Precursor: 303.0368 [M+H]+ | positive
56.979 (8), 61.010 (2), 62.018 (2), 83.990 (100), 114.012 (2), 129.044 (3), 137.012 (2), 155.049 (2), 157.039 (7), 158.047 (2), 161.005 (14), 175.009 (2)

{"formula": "C13H10N4OS2", "smiles": "CSCc1nnc2sc(-c3cc4ccccc4o3)nn12", "instrument": "Orbitrap ID-X", "collision_energy": "NCE 60"}
